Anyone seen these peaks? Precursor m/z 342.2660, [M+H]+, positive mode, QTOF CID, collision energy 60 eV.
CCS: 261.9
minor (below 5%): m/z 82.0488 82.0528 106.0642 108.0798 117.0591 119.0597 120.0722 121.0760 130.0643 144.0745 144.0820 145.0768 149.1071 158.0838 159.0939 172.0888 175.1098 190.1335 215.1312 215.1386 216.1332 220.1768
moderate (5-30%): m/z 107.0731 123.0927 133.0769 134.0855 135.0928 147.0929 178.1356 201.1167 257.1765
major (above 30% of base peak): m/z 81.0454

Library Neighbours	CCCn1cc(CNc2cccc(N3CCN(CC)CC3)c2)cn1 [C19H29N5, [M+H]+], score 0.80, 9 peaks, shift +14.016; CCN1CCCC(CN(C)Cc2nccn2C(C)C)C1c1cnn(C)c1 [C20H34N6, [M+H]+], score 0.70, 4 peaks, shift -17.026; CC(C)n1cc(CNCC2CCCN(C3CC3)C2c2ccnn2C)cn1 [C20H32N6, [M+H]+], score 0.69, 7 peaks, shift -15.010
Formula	C20H31N5
Fragments	257.1765 C15H21N4+, 147.0929 C9H11N2+, 135.0928 C8H11N2+, 123.0927 C7H11N2+, 81.0454 C4H5N2+
Smiles	C(Nc1cccc(N2CCN(C(C)C)CC2)c1)c1cnn(C(C)C)c1
Name	N-{[1-(propan-2-yl)-1H-pyrazol-4-yl]methyl}-3-[4-(propan-2-yl)piperazin-1-yl]aniline
